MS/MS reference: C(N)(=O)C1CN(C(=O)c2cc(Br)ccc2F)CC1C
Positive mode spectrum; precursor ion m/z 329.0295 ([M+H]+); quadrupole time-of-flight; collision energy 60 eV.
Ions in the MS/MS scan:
mass=93.015, height=32; mass=94.023, height=234; mass=122.017, height=31; mass=172.940, height=999; mass=200.936, height=633; mass=200.947, height=168
Ion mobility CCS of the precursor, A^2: 163.2
